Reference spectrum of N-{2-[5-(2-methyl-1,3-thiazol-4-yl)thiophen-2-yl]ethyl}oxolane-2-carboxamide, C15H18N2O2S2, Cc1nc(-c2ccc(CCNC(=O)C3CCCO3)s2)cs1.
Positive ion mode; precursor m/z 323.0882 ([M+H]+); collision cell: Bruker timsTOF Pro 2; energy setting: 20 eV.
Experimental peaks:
Ion m/z | 71.049 | 116.071 | 196.025 | 208.025 | 210.021 | 225.052 | 227.047 | 323.088
int | 8 | 3 | 5 | 97 | 9 | 32 | 4 | 100
annotation | C4H7O+ | C5H10NO2+ | C9H10NS2+ | C10H10NS2+ | - | C10H13N2S2+ | - | C15H19N2O2S2+
CCS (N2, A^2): 168.3
